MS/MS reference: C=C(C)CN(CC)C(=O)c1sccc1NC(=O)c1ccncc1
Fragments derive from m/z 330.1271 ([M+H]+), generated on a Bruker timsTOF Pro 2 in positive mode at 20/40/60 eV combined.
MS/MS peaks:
(100.1123 3) [C6H14N+], (151.9806 7) [C6H2NO2S+], (203.0282 12) [C10H7N2OS+], (231.0239 100) [C11H7N2O2S+], (330.1278 4) [C17H20N3O2S+]
Ion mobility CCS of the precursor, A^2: 185.6
